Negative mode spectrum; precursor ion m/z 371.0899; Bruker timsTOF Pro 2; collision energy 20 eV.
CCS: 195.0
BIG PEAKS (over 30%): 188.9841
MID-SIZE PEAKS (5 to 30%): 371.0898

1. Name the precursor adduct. [M-H]-
2. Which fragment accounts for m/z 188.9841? C10H5S2-
3. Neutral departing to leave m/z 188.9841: C9H14N2O2
4. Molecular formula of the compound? C19H20N2O2S2
5. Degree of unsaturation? 11
6. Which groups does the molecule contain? amide; lactam; benzene ring; thiophene
7. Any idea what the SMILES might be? CC(CNC(=O)c1cc2sc3ccccc3c2s1)CN1CCCC1=O
